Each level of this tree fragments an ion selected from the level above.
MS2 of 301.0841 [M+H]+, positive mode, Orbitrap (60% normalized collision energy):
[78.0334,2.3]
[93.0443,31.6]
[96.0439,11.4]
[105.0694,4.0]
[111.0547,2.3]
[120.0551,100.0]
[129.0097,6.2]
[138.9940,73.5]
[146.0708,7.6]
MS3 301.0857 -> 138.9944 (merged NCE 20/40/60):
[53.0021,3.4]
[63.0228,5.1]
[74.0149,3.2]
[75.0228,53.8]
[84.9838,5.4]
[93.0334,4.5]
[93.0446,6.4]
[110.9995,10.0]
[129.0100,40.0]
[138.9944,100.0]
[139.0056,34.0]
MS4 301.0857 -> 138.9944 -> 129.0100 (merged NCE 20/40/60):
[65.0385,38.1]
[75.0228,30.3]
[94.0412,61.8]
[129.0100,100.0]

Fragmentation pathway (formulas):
C15H14ClN4O+ -(C8H10N4)-> C7H4ClO+
Question: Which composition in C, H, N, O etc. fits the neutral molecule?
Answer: C15H13ClN4O
Question: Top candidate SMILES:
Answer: CC(NC(=O)c1ccc(Cl)cc1)c1nnc2ccccn12
